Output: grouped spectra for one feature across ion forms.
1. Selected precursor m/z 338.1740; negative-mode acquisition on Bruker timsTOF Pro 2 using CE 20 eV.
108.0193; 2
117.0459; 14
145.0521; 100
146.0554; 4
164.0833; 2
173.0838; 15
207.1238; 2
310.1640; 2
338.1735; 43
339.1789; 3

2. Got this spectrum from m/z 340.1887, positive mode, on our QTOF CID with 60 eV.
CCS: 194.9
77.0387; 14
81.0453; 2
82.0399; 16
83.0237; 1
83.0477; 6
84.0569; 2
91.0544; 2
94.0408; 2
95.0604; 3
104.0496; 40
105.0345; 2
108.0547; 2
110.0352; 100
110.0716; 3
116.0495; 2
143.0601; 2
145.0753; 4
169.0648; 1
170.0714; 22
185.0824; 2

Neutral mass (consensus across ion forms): 339.1813 from 338.1740 as [M-H]-, 339.1814 from 340.1887 as [M+H]+
Question: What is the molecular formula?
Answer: C17H21N7O
Question: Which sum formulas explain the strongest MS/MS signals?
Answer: from the [M-H]- precursor, 173.0838 C9H9N4-; 145.0521 C7H5N4-
Question: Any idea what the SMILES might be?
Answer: CC(C(=O)Nc1cnn(C(C)(C)C)c1)n1nnc(-c2ccccc2)n1
